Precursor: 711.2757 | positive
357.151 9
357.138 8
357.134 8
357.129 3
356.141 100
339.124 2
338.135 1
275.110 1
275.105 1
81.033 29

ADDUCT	[2M+H]+
NEUTRAL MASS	355.1332
FORMULA	C19H18FN3O3
FRAGMENTS	81.033 C5H5O+
SMILES	Fc1ccccc1N(Cc1ccco1)C(=O)c1ccc(=O)n(CCC)n1
NAME	N-(2-fluorophenyl)-N-[(furan-2-yl)methyl]-6-oxo-1-propyl-1,6-dihydropyridazine-3-carboxamide
INSTRUMENT	Bruker timsTOF Pro 2
COLLISION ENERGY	40 eV
CCS	280.2
